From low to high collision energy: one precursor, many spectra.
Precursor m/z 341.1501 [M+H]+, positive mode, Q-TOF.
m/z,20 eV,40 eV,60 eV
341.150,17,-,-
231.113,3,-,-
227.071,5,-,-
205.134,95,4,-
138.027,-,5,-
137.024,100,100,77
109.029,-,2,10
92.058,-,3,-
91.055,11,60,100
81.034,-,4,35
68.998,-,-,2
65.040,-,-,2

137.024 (C7H5O3+) is most intense at low collision energy but is overtaken by 91.055 (C7H7+) at high collision energy.
Formula	C19H20N2O4
Smiles	O=C(NCC1CC(=O)N(Cc2ccccc2)C1)c1ccc(O)cc1O
Name	N-[(1-benzyl-5-oxopyrrolidin-3-yl)methyl]-2,4-dihydroxybenzamide
